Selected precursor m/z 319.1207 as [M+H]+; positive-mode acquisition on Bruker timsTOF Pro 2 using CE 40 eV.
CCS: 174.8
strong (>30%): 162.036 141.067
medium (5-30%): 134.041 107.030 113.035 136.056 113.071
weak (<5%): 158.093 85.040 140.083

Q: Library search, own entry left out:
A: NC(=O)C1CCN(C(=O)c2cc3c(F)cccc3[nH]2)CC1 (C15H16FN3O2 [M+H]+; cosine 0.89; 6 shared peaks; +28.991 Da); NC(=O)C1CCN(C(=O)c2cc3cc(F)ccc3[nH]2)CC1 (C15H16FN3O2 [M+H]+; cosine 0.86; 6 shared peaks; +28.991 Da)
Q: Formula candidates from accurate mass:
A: C15H15FN4O3 (+1.9 ppm), C15H18ClF3N2 (+7.4 ppm), C10H22O11 (-8.8 ppm); 60 CHNOPSFCl formulas within 10 ppm
Q: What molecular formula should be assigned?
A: C15H15FN4O3
Q: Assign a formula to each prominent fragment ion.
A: 162.036 C9H5FNO+, 158.093 C6H12N3O2+, 136.056 C8H7FN+, 134.041 C8H5FN+, 113.071 C5H9N2O+, 113.035 C4H5N2O2+, 85.040 C3H5N2O+
Q: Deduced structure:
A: c1ccc(F)c2cc(C(=O)NCCCN3C(=O)CNC3=O)[nH]c12
